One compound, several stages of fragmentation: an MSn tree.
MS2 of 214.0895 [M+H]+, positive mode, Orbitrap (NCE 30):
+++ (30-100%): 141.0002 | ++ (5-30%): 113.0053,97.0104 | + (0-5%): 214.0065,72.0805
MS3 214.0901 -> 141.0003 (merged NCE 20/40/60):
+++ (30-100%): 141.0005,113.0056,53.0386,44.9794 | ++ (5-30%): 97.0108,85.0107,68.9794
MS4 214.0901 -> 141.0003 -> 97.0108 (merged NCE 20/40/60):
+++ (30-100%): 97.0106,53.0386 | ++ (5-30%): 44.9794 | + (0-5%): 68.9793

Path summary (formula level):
C10H16NO2S+ -(C4H11N)-> C6H5O2S+ -(CO2)-> C5H5S+
1. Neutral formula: C10H15NO2S
2. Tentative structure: CCN(CC)Cc1ccc(C(=O)O)s1
